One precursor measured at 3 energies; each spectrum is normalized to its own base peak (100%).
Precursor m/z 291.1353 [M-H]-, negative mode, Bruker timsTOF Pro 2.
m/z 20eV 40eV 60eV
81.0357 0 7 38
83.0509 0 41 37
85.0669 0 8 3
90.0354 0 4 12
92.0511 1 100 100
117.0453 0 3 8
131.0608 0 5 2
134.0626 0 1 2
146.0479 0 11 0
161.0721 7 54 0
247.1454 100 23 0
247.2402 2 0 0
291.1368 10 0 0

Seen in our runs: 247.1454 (C14H19N2O2-) tops the low-energy scan, 92.0511 (C6H6N-) tops the high-energy scan.
formula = C15H20N2O4
smiles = c1cc(C(=O)O)c(C)nc1C(=O)NCCOC1CCCC1
